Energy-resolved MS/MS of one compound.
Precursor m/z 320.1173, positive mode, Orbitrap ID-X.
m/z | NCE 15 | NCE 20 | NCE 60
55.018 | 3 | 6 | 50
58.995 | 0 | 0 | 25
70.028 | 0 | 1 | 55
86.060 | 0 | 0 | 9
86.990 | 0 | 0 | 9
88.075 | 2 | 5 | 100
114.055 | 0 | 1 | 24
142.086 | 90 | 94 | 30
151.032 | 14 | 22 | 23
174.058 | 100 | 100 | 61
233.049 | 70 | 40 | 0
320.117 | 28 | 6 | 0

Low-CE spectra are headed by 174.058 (C7H12NO2S+); high-CE spectra are headed by 88.075 (C4H10NO+).
Which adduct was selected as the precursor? [M+H]+. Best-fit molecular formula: C14H17N5O2S. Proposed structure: O=C(CCSc1nnnn1-c1ccccc1)N1CCOCC1. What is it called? 4-{3-[(1-phenyl-1H-tetrazol-5-yl)thio]propanoyl}morpholine.
